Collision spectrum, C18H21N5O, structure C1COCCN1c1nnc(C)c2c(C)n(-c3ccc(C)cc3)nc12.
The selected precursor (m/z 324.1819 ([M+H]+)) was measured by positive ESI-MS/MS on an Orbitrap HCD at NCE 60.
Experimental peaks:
(42.0334,13) C2H4N+|(56.0489,7) C3H6N+|(68.0488,5) C4H6N+|(132.0801,18)|(198.1019,11)|(209.1070,5)|(210.1024,7)|(222.1021,17) C14H12N3+
(223.0981,6) C13H11N4+|(237.1134,55) C14H13N4+|(239.1288,30) C14H15N4+|(253.1438,15)|(267.1238,11)|(278.1406,5)|(280.1559,39) C16H18N5+|(324.1822,100) C18H22N5O+
